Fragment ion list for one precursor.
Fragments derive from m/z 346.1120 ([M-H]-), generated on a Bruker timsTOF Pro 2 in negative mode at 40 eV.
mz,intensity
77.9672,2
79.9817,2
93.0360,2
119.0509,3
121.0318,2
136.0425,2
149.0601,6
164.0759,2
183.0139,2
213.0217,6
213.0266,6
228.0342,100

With [M-H]- as the ion type, we get M = 346.1120 + 1.0073 = 347.1193.
Accurate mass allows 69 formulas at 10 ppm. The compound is C18H21NO4S (+0.4 ppm, 9 rings plus double bonds).
So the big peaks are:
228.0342 C9H10NO4S-, loss of C9H10
213.0217 C9H9O4S-, loss of C9H11N
149.0601 C9H9O2-, loss of C9H11NO2S
Fragments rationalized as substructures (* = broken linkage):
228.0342 *NS(=O)(=O)c1ccc2c(c1)OCCCO2
213.0217 *S(=O)(=O)c1ccc2c(c1)OCCCO2
149.0601 *c1ccc2c(c1)OCCCO2
Record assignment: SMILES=Cc1ccccc1C(C)NS(=O)(=O)c1ccc2c(c1)OCCCO2; formula=C18H21NO4S
